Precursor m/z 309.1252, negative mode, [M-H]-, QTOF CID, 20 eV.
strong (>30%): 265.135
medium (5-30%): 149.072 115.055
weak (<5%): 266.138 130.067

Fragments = 265.135 C17H17N2O-; 149.072 C8H9N2O-; 115.055 C9H7-
Formula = C18H18N2O3
Rdbe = 11
Groups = carboxylic acid, amide, benzene ring, pyridine
Smiles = CCc1ccnc(C(=O)NC2CC(C(=O)O)c3ccccc32)c1
